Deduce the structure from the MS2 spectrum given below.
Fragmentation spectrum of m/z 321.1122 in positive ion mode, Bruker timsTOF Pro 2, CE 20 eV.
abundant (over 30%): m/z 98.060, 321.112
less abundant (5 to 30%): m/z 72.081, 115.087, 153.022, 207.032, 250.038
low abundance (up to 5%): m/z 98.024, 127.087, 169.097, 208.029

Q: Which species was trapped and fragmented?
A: [M+H]+
Q: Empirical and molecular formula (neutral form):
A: C15H17ClN4O2
Q: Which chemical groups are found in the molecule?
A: urea, benzene ring, pyrrolidine, aryl chloride
Q: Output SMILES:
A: O=C(NCCc1nc(-c2cccc(Cl)c2)no1)N1CCCC1
